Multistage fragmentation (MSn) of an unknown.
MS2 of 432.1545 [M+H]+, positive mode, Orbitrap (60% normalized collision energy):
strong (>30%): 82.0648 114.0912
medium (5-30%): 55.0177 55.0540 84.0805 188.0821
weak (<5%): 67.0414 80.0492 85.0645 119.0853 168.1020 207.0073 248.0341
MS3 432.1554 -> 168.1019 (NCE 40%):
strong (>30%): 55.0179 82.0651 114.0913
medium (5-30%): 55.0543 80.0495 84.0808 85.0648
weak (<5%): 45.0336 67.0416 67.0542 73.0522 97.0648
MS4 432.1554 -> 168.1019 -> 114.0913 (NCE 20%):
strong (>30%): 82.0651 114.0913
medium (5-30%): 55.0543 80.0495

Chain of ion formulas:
C19H23ClN7O3+ -(C10H9ClN6O)-> C9H14NO2+ -(C3H2O)-> C6H12NO+
{"formula": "C19H22ClN7O3", "smiles": "C(=C)C(=O)N1CC(COc2nc(Nc3cnn(C)c3)nc3[nH]cc(Cl)c23)C(OC)C1"}
